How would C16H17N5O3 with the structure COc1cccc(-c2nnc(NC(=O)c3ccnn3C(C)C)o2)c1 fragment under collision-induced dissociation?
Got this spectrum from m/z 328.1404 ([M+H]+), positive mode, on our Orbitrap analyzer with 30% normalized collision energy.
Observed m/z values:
**High [>30%]** 137.071 [C7H9N2O+],95.024 [C4H3N2O+]
**Mid [5-30%]** 113.034,286.094 [C13H12N5O3+],192.077 [C9H10N3O2+],243.088
**Low [<5%]** 155.081,175.050 [C9H7N2O2+]
